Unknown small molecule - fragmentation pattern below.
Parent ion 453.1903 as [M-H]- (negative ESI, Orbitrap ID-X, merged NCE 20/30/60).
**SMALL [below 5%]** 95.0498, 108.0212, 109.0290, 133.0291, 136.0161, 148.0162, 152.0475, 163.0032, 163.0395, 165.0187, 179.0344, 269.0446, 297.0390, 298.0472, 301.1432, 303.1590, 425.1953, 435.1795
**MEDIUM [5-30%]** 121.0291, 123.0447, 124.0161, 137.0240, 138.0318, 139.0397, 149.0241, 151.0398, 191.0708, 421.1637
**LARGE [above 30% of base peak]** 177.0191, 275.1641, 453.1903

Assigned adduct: [M-H]-. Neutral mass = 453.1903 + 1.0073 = 454.1976 Da.
Searched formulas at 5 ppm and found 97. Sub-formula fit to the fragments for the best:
C18H33F2N4O3PS -0.7 ppm, 100%
C19H33ClF2N4O2S -1.1 ppm, 100%
C21H31ClN4O5 -1.6 ppm, 100%
C26H30O7 -3.5 ppm, 100%
Result: C26H30O7 (-3.5 ppm, RDBE 12). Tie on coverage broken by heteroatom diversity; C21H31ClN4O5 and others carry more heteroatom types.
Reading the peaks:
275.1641 C17H23O3-, loss of C9H6O4
177.0191 C9H5O4-, loss of C17H24O3
149.0241 C8H5O3-, loss of C18H24O4
137.0240 C7H5O3-, loss of C19H24O4
121.0291 C7H5O2-, loss of C19H24O5
Fragment-to-structure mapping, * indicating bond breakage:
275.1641 *Oc1c(*)c(OC)cc(O)c1CC(CC=C(C)C)C(=C)C
177.0191 *C(=O)C(O)C(*)c1ccc(O)cc1O
137.0240 *OC(*)c1ccc(O)cc1O
121.0291 *C(*)c1ccc(O)cc1O
Natural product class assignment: Shikimates and Phenylpropanoids; Flavonoids
Common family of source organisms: Fabaceae
Taken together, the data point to Kushenol I (C26H30O7; C=C(C)C(CC=C(C)C)Cc1c(O)cc(OC)c2c1OC(c1ccc(O)cc1O)C(O)C2=O).
